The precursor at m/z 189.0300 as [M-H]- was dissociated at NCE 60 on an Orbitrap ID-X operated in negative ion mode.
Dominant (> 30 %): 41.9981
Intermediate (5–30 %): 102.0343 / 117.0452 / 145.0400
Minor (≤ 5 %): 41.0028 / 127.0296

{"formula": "C9H6N2O3", "smiles": "O=C(O)c1n[nH]c(=O)c2ccccc12"}
